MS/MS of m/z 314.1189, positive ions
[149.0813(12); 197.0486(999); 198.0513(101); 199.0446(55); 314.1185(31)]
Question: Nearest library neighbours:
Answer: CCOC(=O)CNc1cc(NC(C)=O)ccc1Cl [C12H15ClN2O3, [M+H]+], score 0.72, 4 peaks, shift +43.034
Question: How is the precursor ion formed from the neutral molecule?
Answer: [M+Na]+
Question: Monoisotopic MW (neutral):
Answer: 291.1293
Question: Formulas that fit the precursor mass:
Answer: C9H21N7S2 (-1.1 ppm), C16H21NO2S (+1.3 ppm), C7H20F2N5O3P (+8.6 ppm); 21 CHNOPSFCl formulas within 10 ppm
Question: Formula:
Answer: C16H21NO2S
Question: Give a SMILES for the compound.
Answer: O=C(CS(=O)CC=Cc1ccccc1)NC1CCCC1
Question: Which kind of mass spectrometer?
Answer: Bruker timsTOF Pro 2
Question: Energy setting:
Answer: stepped 20/40/60 eV
Question: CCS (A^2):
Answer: 180.1
